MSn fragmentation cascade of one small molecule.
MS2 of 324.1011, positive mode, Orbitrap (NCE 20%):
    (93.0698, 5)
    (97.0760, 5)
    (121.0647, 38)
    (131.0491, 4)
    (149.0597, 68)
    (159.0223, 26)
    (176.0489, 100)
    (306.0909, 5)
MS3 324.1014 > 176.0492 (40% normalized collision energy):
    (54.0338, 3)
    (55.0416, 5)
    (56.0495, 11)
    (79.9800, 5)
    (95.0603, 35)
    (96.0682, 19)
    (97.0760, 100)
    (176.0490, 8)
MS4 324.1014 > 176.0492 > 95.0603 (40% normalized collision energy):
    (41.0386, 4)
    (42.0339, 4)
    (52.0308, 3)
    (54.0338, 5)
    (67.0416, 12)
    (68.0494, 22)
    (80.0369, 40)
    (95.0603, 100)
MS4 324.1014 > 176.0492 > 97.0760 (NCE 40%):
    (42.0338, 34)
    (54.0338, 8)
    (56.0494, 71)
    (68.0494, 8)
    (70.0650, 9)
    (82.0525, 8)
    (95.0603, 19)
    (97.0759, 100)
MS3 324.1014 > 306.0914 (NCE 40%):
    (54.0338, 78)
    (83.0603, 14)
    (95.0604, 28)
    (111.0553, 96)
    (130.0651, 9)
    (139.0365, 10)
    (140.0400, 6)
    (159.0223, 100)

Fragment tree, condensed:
C14H18N3O4S+ -(H2O)-> C14H16N3O3S+
1. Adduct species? [M+H]+
2. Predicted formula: C14H17N3O4S
3. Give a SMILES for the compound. Cc1cnn(C)c1S(=O)(=O)NCc1ccccc1CC(=O)O
